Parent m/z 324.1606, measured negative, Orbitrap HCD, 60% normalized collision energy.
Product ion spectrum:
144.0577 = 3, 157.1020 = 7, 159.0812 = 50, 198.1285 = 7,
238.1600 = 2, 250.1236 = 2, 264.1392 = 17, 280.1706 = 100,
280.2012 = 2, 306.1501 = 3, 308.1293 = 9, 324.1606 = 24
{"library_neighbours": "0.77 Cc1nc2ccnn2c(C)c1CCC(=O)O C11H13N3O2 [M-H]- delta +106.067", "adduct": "[M-H]-", "formula": "C20H23NO3", "smiles": "Cc1cc(C)c(-c2c(O)[nH]c3c(c2=O)C(=O)CC(C)(C)C3)c(C)c1"}
